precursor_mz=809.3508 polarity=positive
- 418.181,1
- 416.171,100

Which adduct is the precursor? [2M+Na]+. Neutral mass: 393.1801. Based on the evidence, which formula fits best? C21H23N5O3. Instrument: Bruker timsTOF Pro 2. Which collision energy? 20 eV. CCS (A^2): 271.0.
